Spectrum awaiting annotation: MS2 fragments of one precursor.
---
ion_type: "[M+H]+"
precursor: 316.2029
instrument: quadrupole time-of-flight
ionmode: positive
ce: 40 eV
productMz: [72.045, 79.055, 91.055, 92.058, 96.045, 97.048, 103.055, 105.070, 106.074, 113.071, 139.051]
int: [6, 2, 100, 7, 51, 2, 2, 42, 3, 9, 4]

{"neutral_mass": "315.1947", "precursor_ion": "C18H26N3O2+", "fragments": "139.051 C6H7N2O2+; 113.071 C5H9N2O+; 105.070 C8H9+; 96.045 C5H6NO+; 91.055 C7H7+; 72.045 C3H6NO+", "diagnostic_ions": "91.055 = benzyl/tropylium", "formula": "C18H25N3O2", "rdbe": "8", "groups": "urea; benzene ring", "smiles": "O=C(NCc1cc(C)no1)NCC(Cc1ccccc1)C(C)C"}
